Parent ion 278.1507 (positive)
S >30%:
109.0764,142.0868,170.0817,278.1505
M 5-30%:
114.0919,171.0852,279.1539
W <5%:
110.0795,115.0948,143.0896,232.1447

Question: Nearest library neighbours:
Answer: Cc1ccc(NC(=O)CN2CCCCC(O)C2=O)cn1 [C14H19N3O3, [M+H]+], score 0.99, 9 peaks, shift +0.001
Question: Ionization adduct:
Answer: [M+H]+
Question: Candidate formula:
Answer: C14H19N3O3
Question: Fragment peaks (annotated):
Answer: 170.0817 C8H12NO3+, 142.0868 C7H12NO2+, 114.0919 C6H12NO+, 109.0764 C6H9N2+
Question: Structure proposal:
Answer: Cc1ncccc1NC(=O)CN1CCCCC(O)C1=O
Question: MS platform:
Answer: Bruker timsTOF Pro 2
Question: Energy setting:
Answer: 20 eV
